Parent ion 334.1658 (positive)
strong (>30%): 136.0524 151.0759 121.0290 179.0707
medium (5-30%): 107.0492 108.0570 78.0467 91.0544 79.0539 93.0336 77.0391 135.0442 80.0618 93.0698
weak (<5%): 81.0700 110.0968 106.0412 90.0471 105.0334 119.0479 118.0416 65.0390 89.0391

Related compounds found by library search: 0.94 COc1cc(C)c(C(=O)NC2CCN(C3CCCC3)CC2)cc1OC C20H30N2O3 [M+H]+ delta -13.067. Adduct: [M+H]+. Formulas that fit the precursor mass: C19H19N5O (-1.3 ppm), C18H23NO5 (+2.7 ppm), C8H22ClF2N9O (-5.6 ppm), C11H20FN7O4 (+7.3 ppm), C9H22F3N7OS (+8.0 ppm); 33 CHNOPSFCl formulas within 10 ppm. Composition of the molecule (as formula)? C18H23NO5. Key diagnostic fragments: 135.0442 = methylenedioxybenzyl or methoxybenzoyl, 77.0391 = phenyl. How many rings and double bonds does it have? 8. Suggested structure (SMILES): COc1cc(C)c(C(=O)N2CC3CCCC3(C(=O)O)C2)cc1OC. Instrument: Bruker timsTOF Pro 2. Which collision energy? 60 eV. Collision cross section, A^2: 180.0.
